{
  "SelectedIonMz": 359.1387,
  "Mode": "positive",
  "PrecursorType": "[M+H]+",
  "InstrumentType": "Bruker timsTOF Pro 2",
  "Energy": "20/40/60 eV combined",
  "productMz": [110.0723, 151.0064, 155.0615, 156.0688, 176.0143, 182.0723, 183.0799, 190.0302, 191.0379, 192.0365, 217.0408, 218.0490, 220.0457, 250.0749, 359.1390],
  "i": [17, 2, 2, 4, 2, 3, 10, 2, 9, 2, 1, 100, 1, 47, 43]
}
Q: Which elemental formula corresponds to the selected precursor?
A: C17H20ClN6O+
Q: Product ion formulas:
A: 250.0749 C12H13ClN3O+; 218.0490 C11H9ClN3+; 191.0379 C10H8ClN2+; 110.0723 C5H8N3+
Q: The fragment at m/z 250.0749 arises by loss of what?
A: C5H7N3
Q: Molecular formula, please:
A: C17H19ClN6O
Q: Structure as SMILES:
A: COC1CC(c2nnc3n2CCC3)N(c2ncc(Cl)c(C)c2C#N)C1
